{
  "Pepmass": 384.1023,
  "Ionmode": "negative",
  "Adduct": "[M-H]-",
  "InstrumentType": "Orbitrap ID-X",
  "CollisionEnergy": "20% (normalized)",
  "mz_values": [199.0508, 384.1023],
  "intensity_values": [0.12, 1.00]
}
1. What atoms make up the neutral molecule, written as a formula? C19H19N3O4S
2. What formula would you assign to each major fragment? 199.0508 C11H7N2O2-
3. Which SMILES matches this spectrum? CN(C)S(=O)(=O)c1ccc(C(=O)NCc2ccnc(-c3ccco3)c2)cc1
